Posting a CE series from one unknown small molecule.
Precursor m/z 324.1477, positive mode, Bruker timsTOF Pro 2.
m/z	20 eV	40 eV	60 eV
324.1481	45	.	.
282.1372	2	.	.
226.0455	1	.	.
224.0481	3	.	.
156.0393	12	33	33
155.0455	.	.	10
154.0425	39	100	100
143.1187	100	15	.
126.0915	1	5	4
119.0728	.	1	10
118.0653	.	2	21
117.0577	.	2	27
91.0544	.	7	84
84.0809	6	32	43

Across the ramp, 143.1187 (C7H15N2O+) is the base peak at the low end and 154.0425 (C8H9ClN+) at the high end.
Q: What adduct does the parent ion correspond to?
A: [M+H]+
Q: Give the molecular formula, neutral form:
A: C16H22ClN3O2
Q: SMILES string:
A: CC(=O)NC1CCCN(C(=O)CNc2cccc(C)c2Cl)C1
